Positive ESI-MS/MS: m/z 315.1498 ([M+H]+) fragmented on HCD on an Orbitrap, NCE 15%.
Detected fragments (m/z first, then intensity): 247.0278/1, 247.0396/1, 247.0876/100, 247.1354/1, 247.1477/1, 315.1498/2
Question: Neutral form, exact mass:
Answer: 314.1431
Question: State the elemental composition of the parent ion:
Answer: C18H20FN2O2+
Question: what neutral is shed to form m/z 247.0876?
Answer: C5H8
Question: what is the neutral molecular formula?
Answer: C18H19FN2O2
Question: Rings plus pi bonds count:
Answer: 10
Question: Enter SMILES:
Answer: O=C(NCc1ccc(F)cc1)c1ccnc(OC2CCCC2)c1
